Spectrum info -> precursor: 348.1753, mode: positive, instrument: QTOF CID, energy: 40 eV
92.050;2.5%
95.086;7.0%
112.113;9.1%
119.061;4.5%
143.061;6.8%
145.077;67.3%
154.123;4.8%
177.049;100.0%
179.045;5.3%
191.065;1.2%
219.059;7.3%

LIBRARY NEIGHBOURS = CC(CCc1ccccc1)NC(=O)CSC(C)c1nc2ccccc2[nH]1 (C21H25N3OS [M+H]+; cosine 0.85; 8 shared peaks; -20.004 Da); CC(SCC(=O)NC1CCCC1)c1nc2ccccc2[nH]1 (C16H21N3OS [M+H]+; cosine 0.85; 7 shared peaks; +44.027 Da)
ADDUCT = [M+H]+
FORMULA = C18H25N3O2S
PRECURSOR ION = C18H26N3O2S+
SMILES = CC(SCC(=O)NCC1(O)CCCCC1)c1nc2ccccc2[nH]1
